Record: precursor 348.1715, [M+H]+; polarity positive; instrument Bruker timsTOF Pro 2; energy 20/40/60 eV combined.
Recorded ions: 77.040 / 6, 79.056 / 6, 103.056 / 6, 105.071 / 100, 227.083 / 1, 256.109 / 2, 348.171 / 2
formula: C21H21N3O2
smiles: Cc1ccc(CN2CC(c3nc(-c4ccc(C)cc4)no3)CC2=O)cc1
